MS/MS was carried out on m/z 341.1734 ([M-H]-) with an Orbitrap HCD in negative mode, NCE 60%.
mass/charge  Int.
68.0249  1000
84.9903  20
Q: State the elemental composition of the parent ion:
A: C17H21N6O2-
Q: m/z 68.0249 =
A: C2H2N3-
Q: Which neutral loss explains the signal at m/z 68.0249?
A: C15H19N3O2
Q: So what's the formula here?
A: C17H22N6O2
Q: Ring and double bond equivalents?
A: 10
Q: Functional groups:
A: amide, aniline nitrogen, benzene ring, piperidine
Q: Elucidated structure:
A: NC(=O)C1CCCN(c2ccc(C(=O)NCCn3cncn3)cc2)C1
